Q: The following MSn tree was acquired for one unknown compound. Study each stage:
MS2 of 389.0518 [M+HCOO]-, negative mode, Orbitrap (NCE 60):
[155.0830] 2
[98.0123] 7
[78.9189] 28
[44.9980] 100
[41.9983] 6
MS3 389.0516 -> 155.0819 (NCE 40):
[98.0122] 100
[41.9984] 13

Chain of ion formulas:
C15H19BrFN2O4- -(C8H8BrFO2)-> C7H11N2O2-
{"formula": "C14H18BrFN2O2", "smiles": "Cc1c(Br)cc(F)cc1C(=O)N(CC(N)=O)CC(C)C", "name": "2-[1-(3-bromo-5-fluoro-2-methylphenyl)-N-(2-methylpropyl)formamido]acetamide"}
